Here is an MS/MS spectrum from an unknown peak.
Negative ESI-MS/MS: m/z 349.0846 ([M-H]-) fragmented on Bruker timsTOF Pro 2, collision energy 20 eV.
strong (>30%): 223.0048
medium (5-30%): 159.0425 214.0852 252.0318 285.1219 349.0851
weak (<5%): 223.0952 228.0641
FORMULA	C14H17F3N2O3S
SMILES	Cc1ccc(S(=O)(=O)N(C)CC(=O)NC2CC2)cc1C(F)(F)F
